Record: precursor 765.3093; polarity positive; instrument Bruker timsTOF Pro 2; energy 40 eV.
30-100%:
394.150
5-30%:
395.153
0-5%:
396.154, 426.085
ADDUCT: [2M+Na]+
FORMULA: C18H21N5O4
